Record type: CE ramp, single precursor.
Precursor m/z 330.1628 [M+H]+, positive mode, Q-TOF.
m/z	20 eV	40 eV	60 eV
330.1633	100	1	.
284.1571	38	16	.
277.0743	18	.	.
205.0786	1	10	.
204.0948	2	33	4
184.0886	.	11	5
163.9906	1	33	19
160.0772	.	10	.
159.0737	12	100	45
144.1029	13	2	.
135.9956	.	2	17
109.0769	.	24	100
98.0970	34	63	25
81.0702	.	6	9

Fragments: 204.0948 C8H12F2N3O+, 184.0886 C8H11FN3O+, 159.0737 C7H9F2N2+, 98.0970 C6H12N+
Formula: C15H21F2N3O3
Smiles: Cc1nn(C(F)F)c(C)c1CC(=O)NC1(C(=O)O)CCCCC1
